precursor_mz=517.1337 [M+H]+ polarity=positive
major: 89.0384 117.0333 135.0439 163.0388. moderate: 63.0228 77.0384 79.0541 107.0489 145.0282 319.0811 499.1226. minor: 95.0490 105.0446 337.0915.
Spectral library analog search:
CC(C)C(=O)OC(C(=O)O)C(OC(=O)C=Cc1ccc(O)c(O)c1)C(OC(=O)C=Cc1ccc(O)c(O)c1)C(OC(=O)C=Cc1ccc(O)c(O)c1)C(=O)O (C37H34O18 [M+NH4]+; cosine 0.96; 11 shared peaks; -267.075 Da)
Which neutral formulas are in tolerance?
C23H26ClN6O2PS (0.0 ppm), C25H24O12 (-0.7 ppm), C21H20F4N4O7 (-0.8 ppm), C28H27Cl2FO4 (-1.2 ppm), C23H30Cl2F4O2S (-3.0 ppm); 287 CHNOPSFCl formulas within 5 ppm
Candidate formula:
C25H24O12
Substructure-indicative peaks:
163.0388 = caffeoyl acylium, 77.0384 = phenyl
What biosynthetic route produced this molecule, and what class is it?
Shikimates and Phenylpropanoids > Phenylpropanoids (C6-C3)
SMILES:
O=C(C=Cc1ccc(O)c(O)c1)OC1CC(O)(C(=O)O)CC(OC(=O)C=Cc2ccc(O)c(O)c2)C1O
State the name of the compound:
Dicaffeoylquinic acid
Which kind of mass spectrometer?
Orbitrap ID-X, MSn scans merged into one pseudo-MS2
Energy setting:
merged NCE 15/20/40/60
